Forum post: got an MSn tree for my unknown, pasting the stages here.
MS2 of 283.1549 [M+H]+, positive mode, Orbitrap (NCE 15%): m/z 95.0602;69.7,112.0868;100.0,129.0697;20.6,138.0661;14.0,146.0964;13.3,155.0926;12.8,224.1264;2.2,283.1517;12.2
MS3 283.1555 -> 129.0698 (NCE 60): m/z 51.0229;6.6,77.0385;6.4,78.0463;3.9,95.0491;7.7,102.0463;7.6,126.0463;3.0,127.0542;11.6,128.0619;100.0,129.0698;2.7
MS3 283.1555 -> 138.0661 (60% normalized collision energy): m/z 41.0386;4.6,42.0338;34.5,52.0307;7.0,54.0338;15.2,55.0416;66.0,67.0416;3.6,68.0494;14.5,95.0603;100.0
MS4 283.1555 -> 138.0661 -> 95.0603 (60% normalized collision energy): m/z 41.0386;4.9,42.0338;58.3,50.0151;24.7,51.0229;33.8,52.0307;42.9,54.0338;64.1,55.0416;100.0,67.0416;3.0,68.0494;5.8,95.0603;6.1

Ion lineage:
C16H19N4O+ -(C6H10N4O)-> C10H9+
C16H19N4O+ -(C10H11N)-> C6H8N3O+ -(CHNO)-> C5H7N2+
Formula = C16H18N4O
Smiles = Cn1ccc(CNC(=O)N2C3CCC2c2ccccc23)n1
